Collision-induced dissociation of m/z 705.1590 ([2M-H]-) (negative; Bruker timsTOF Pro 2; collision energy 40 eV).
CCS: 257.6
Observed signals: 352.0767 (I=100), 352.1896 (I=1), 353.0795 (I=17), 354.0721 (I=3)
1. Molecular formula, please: C18H15N3O3S
